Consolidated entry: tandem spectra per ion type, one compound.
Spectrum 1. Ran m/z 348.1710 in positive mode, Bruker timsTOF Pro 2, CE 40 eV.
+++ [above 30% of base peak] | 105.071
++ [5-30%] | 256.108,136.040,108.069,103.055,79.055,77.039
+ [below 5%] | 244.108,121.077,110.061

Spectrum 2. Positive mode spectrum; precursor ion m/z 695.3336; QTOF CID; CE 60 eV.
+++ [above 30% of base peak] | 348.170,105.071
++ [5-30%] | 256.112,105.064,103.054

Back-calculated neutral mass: 347.1637 from 348.1710 as [M+H]+; 347.1632 from 695.3336 as [2M+H]+.
formula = C21H21N3O2
fragments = from the [M+H]+ precursor, 136.040 C7H6NO2+, 108.069 C6H8N2+, 105.071 C8H9+, 103.055 C8H7+, 79.055 C6H7+
smiles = Cc1cc(=O)[nH]cc1C(=O)Nc1ccc(NCCc2ccccc2)cc1
name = 4-methyl-6-oxo-N-{4-[(2-phenylethyl)amino]phenyl}-1,6-dihydropyridine-3-carboxamide
